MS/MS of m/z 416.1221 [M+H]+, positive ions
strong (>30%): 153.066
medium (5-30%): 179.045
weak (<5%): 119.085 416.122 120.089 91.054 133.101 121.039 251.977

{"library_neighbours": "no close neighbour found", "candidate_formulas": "C16H22N3O8P (+0.9 ppm), C21H16F3N3O3 (+1.1 ppm), C13H26ClF3NO6P (+2.4 ppm); 97 CHNOPSFCl formulas within 5 ppm", "formula": "C21H16F3N3O3", "fragments": "179.045 C8H7N2O3+, 153.066 C7H9N2O2+", "groups": "amide, imide, methoxy, urea, benzene ring, pyridine, trifluoromethyl", "name": "S1P1 Agonist III", "smiles": "COc1ccncc1C(=O)NC(=O)Nc1ccc(-c2ccccc2)c(C(F)(F)F)c1", "instrument": "Orbitrap ID-X", "collision_energy": "NCE 20%"}
